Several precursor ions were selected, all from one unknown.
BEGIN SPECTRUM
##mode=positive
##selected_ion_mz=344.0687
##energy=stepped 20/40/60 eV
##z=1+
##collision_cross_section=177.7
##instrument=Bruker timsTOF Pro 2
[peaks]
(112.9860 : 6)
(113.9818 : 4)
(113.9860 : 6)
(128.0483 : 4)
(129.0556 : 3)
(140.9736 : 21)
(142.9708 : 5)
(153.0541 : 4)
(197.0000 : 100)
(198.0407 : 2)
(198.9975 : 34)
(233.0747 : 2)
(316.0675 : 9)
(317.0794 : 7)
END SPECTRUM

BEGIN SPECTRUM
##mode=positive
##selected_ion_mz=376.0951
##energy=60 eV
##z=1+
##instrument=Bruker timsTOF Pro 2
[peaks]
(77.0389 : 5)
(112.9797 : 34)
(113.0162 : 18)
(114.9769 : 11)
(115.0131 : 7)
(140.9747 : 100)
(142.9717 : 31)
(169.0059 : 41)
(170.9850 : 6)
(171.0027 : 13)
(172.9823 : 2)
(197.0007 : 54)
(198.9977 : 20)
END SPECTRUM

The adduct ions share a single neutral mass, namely 375.0876 from 344.0687 as [M+H-CH3OH]+; 375.0878 from 376.0951 as [M+H]+.
formula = C19H18ClNO5
fragments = from the [M+H-CH3OH]+ precursor, 197.0000 C9H6ClO3+; 140.9736 C6H2ClO2+; 128.0483 C9H6N+; 113.9860 C5H3ClO+
smiles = COC(=O)C(Cc1ccccc1)NC(=O)c1cc(Cl)c2c(c1)OCCO2
